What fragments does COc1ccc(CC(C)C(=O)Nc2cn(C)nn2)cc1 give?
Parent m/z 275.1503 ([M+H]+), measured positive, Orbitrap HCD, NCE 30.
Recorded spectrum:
strong (>30%): 121.0646 [C8H9O+]
medium (5-30%): 99.0663 [C3H7N4+] 149.0960 [C10H13O+] 188.1072
weak (<5%): 71.0601 173.0963 214.1107 229.1339 275.1512 [C14H19N4O2+]
